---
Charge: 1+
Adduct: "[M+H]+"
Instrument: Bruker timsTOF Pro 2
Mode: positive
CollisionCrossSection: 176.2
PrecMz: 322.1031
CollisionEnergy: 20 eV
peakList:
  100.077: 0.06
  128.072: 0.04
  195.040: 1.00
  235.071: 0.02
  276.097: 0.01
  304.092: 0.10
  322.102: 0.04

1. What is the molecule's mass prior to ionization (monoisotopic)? 321.0947
2. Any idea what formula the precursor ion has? C15H17FN3O2S+
3. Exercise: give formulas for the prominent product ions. 304.092 C15H15FN3OS+, 195.040 C9H8FN2S+, 100.077 C5H10NO+
4. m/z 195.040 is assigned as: C9H8FN2S+
5. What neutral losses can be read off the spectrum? H2O (water) to 304.092
6. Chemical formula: C15H16FN3O2S
7. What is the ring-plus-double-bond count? 9
8. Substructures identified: amide, benzene ring, thiazole, aryl fluoride
9. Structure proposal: CC(=O)NC(C)(C)C(=O)Nc1nc(-c2ccc(F)cc2)cs1
